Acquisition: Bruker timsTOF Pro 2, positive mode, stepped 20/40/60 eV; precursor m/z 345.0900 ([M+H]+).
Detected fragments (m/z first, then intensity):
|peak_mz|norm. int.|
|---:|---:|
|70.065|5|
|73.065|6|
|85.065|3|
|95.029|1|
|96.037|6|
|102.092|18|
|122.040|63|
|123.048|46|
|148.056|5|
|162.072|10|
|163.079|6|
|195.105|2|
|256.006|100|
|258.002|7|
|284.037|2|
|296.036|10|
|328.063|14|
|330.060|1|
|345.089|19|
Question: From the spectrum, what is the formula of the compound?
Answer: C12H16F4N2O3S
Question: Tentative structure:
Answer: COCC(C)(N)CNc1ccc(F)cc1S(=O)(=O)C(F)(F)F
